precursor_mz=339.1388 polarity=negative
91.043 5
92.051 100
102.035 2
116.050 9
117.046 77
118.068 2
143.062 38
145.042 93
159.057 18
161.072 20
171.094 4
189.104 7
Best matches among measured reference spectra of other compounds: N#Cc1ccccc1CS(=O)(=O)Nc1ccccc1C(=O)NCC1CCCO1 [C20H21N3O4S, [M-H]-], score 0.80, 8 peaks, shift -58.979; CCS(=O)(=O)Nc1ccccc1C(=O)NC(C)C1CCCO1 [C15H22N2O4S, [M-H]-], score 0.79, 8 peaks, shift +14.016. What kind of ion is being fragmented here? [M-H]-. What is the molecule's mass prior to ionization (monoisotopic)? 340.1457. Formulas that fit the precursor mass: C16H24N2O4S (+1.2 ppm), C17H17FN6O (+3.8 ppm), C15H29ClO4S (-4.2 ppm), C12H26ClN4O3P (+8.7 ppm), C19H26ClFS (+9.7 ppm); 57 CHNOPSFCl formulas within 10 ppm. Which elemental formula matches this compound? C16H24N2O4S. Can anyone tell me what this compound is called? N-(3-hydroxy-2,2-dimethylcyclobutyl)-2-(propane-1-sulfonamido)benzamide. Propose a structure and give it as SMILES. CCCS(=O)(=O)Nc1ccccc1C(=O)NC1CC(O)C1(C)C. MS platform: Bruker timsTOF Pro 2. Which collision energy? 60 eV. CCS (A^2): 179.5.
